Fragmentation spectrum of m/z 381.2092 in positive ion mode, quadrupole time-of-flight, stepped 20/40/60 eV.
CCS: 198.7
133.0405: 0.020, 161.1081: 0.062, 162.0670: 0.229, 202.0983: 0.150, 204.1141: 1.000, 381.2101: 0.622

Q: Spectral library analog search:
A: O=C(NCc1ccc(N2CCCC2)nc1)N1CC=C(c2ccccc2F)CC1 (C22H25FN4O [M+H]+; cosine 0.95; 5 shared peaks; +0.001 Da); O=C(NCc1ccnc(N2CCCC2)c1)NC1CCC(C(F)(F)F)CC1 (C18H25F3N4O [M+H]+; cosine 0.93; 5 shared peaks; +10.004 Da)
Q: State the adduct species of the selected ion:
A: [M+H]+
Q: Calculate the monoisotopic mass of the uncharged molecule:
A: 380.2012
Q: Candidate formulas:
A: C16H30ClF5N2 (+0.4 ppm), C22H25FN4O (+1.8 ppm), C15H22F2N10 (+5.9 ppm), C17H34ClN2O3P (+6.2 ppm); 58 CHNOPSFCl formulas within 10 ppm
Q: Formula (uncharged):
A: C22H25FN4O
Q: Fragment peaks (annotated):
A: 204.1141 C11H14N3O+, 202.0983 C11H12N3O+, 162.0670 C8H8N3O+
Q: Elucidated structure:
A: O=C(NCc1ccc(N2CCCC2)nc1)N1CC=C(c2ccc(F)cc2)CC1
